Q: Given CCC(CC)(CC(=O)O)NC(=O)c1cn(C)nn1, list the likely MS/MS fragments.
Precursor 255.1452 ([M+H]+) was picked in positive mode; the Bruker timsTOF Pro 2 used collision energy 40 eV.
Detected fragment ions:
strong, >30%: m/z 82.030,110.035 [C4H4N3O+]
medium, 5-30%: m/z 68.014,69.070 [C5H9+],83.086 [C6H11+],87.081 [C5H11O+],111.081 [C7H11O+],127.062 [C4H7N4O+]
weak, <5%: m/z 71.062,72.045,81.071 [C6H9+],99.057,108.080 [C7H10N+],109.078,126.090 [C7H12NO+]
